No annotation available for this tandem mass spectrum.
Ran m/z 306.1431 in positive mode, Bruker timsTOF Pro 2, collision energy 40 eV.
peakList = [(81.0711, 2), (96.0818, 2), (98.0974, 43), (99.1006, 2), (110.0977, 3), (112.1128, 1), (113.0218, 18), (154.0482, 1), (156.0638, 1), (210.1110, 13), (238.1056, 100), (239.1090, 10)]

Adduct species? [M+H]+. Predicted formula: C13H18F3N3O2. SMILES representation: c1ccn(CC2CCCCN2C(=O)COCC(F)(F)F)n1.
